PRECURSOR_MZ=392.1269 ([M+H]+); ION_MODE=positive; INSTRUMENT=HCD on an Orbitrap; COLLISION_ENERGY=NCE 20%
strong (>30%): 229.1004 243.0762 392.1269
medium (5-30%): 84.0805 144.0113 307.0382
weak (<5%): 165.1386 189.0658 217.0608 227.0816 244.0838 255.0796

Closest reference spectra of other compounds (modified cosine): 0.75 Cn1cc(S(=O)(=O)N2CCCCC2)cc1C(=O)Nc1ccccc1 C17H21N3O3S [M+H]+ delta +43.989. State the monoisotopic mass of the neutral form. 391.1202. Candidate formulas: C12H19F5N5O2P (-0.1 ppm), C13H22ClN7O3S (+0.7 ppm), C18H21N3O5S (-1.5 ppm), C18H19ClFN5O2 (-3.9 ppm), C11H18F5N7OS (-4.5 ppm); 68 CHNOPSFCl formulas within 5 ppm. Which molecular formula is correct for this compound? C18H21N3O5S. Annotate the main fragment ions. 307.0382 C13H11N2O5S+, 255.0796 C11H15N2O3S+, 244.0838 C13H12N2O3+, 243.0762 C13H11N2O3+, 229.1004 C10H17N2O2S+, 144.0113 C5H6NO2S+, 84.0805 C5H10N+. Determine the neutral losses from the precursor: C5H11N (piperidine) to 307.0382. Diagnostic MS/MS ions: 84.0805 = tetrahydropyridinium (piperidine type). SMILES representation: Cn1cc(S(=O)(=O)N2CCCCC2)cc1C(=O)Nc1ccc2c(c1)OCO2.
